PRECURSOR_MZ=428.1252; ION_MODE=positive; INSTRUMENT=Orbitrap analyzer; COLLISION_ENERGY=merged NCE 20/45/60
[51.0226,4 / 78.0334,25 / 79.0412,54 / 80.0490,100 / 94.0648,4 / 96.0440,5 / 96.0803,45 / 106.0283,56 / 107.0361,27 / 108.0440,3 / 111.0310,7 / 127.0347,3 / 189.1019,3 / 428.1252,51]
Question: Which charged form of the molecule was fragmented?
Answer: [M+H]+
Question: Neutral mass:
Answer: 427.1177
Question: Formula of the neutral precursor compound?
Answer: C19H20F3N3O3S
Question: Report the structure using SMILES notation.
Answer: N1(C(=O)c2ccncc2)CCC(CNS(=O)(=O)c2ccc(C(F)(F)F)cc2)CC1
